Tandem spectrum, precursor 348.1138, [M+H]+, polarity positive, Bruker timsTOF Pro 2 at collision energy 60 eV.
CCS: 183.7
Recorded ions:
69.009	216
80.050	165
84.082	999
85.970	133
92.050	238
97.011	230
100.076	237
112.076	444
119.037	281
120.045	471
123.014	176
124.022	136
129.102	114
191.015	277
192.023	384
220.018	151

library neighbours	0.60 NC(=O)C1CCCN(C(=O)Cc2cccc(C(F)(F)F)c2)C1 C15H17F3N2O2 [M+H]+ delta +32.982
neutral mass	347.1052
formula	C15H17N5O3S
fragments	192.023 C8H6N3OS+, 120.045 C7H6NO+, 112.076 C6H10NO+, 100.076 C5H10NO+, 92.050 C6H6N+, 84.082 C5H10N+, 80.050 C5H6N+, 69.009 C2HN2O+
diagnostic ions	84.082 = tetrahydropyridinium (piperidine type)
name	N1-{5-[2-(furan-2-yl)ethenyl]-1,3,4-thiadiazol-2-yl}piperidine-1,3-dicarboxamide
smiles	NC(=O)C1CCCN(C(=O)Nc2nnc(C=Cc3ccco3)s2)C1
